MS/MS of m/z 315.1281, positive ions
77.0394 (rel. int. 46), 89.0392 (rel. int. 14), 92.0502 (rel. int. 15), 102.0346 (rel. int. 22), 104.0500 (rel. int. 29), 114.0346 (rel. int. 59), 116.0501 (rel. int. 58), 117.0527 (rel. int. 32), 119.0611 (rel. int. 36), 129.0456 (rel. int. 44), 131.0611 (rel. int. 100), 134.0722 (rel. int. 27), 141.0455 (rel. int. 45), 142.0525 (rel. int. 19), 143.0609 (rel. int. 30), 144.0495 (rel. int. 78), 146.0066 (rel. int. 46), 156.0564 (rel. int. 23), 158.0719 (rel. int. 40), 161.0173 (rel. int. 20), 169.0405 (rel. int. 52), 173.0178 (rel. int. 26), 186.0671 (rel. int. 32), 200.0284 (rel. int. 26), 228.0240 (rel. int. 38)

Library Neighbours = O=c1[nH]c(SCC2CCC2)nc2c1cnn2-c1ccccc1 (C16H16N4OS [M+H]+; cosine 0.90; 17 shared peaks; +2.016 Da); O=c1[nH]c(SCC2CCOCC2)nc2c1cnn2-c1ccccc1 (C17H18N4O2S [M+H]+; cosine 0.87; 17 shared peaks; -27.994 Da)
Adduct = [M+H]+
Neutral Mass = 314.1201
Formula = C16H18N4OS
Diagnostic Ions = 77.0394 = phenyl
Name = 6-[(3-methylbutan-2-yl)sulfanyl]-1-phenyl-1H,4H,5H-pyrazolo[3,4-d]pyrimidin-4-one
Smiles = CC(C)C(C)Sc1nc2c(cnn2-c2ccccc2)c(=O)[nH]1
Instrument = Bruker timsTOF Pro 2
Collision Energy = 60 eV
Ccs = 173.3
